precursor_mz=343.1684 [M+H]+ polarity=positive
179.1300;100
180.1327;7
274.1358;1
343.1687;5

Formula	C17H19FN6O
Smiles	Fc1ccccc1-c1noc(CN2CCCC(Cn3ccnn3)C2)n1
Instrument	Bruker timsTOF Pro 2
Collision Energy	20 eV
Ccs	179.0
